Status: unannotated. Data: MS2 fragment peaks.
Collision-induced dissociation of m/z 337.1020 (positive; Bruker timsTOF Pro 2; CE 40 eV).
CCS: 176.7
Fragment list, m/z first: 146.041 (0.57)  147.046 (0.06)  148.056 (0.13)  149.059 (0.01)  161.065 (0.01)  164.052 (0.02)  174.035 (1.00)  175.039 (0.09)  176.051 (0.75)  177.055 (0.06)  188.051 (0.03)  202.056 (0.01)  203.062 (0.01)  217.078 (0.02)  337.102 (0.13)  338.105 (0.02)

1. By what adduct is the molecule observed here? [M+H]+
2. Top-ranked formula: C16H17FN2O3S
3. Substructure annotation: amide; benzene ring; pyridine; aryl fluoride
4. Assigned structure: CC1CN(C(=O)c2cnc3ccc(F)cc3c2)CCS(=O)(=O)C1
